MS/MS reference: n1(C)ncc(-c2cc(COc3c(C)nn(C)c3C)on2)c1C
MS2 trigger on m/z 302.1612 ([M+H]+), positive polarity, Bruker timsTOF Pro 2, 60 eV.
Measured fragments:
| m/z | rel. int. |
|---|---|
| 148.087 | 45 |
| 134.072 | 46 |
| 133.066 | 17 |
| 127.087 | 8 |
| 125.072 | 6 |
| 122.072 | 100 |
| 121.076 | 18 |
| 107.061 | 18 |
| 105.053 | 15 |
| 104.050 | 10 |
| 97.077 | 13 |
| 96.069 | 9 |
| 95.061 | 15 |
| 94.066 | 11 |
| 93.046 | 7 |
| 80.050 | 19 |
